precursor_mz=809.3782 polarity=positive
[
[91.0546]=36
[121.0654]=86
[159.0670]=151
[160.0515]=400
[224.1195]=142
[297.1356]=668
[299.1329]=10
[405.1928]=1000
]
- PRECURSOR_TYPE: [2M+H]+
- From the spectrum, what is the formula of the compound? C23H24N4O3
- Annotated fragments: 405.1928 C23H25N4O3+, 297.1356 C16H17N4O2+, 160.0515 C8H6N3O+
- SMILES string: c1(C)ccn2ncc(C(=O)NC3C4CCC(C4)C3C(=O)OCc3ccccc3)c2n1
- What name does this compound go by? benzyl 3-{5-methylpyrazolo[1,5-a]pyrimidine-3-amido}bicyclo[2.2.1]heptane-2-carboxylate
- Which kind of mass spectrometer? Bruker timsTOF Pro 2
- CE: stepped 20/40/60 eV
- Collision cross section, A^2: 275.8
